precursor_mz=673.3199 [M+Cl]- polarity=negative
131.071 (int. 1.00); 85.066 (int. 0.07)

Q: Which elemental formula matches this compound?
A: C30H54O14
Q: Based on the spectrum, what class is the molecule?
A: Peptidomimetics / Depsipeptides
Q: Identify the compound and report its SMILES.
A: CCC(C)C(O)C(=O)OC(C(=O)OC(C(=O)OC(C(=O)OCC(O)C(O)C(O)C(O)CO)C(C)CC)C(C)CC)C(C)CC
Q: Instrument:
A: Orbitrap ID-X
Q: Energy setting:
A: NCE 60
